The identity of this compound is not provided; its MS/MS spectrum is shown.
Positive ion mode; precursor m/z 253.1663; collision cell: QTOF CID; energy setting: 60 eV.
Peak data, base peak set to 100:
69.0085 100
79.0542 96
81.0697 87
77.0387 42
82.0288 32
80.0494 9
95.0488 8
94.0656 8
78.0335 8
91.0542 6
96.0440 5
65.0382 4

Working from [M+H]+: M = 253.1663 - 1.0073 = 252.1590 Da.
The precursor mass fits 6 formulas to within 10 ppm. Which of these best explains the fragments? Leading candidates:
C12H20N4O2 +1.6 ppm, 100%
C9H21FN4O3 -3.0 ppm, 0%
C7H21ClN8 +5.0 ppm, 0%
C11H24O6 +6.9 ppm, 0%
Result: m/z 69.0085 explained (C2HN2O+, C12H20N4O2); not explained (C11H24O6).
In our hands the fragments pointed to C12H20N4O2: +1.6 ppm, RDBE 5.
Annotated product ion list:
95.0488 C6H7O+, loss of C6H14N4O
82.0288 C4H4NO+, loss of C8H17N3O
81.0697 C6H9+, loss of C6H12N4O2
80.0494 C5H6N+, loss of C7H15N3O2
79.0542 C6H7+, loss of C6H14N4O2
77.0387 C6H5+, loss of C6H16N4O2
69.0085 C2HN2O+, loss of C10H20N2O
The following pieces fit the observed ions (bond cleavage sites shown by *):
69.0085 *c1noc(*)n1
Assigned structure CC(C)c1noc(N2CC(C(N)=O)CCC2C)n1; molecular formula C12H20N4O2.
